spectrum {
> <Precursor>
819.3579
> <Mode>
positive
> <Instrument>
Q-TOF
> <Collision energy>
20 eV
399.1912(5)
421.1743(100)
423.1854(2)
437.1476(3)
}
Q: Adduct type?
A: [2M+Na]+
Q: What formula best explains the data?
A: C22H26N2O5
Q: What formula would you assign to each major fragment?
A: 421.1743 C22H26N2NaO5+
